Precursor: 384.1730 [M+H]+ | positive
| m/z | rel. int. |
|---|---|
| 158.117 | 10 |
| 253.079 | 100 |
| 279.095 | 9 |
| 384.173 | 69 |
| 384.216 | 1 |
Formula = C21H25N3O2S
Fragments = 279.095 C17H15N2S+, 253.079 C15H13N2S+, 158.117 C8H16NO2+
Rdbe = 11
Class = Dibenzothiazepines
Smiles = OCCOCCN1CCN(C2=Nc3ccccc3Sc3ccccc32)CC1
Name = quetiapine
Instrument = Orbitrap ID-X
Collision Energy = NCE 20
